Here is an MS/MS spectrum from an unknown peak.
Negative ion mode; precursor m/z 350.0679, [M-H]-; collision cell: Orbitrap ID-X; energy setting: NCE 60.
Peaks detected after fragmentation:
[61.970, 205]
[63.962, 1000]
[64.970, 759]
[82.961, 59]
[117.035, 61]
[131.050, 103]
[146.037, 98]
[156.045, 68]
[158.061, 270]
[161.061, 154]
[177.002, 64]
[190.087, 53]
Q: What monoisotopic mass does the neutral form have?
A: 351.0752
Q: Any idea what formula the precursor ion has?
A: C14H15F3NO4S-
Q: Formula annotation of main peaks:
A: 161.061 C10H9O2-, 158.061 C10H8NO-, 156.045 C10H6NO-, 146.037 C9H6O2-, 131.050 C9H7O-, 64.970 HO2S-, 63.962 O2S-, 61.970 NOS-
Q: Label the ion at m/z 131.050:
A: C9H7O-
Q: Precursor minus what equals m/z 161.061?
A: C4H6F3NO2S
Q: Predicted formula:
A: C14H16F3NO4S
Q: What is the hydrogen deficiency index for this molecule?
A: 6
Q: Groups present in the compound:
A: methoxy, sulfonamide, benzene ring, furan, trifluoromethyl
Q: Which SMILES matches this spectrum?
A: COC(CNS(=O)(=O)CCC(F)(F)F)c1cc2ccccc2o1
Q: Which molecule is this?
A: N-[2-(1-benzofuran-2-yl)-2-methoxyethyl]-3,3,3-trifluoropropane-1-sulfonamide
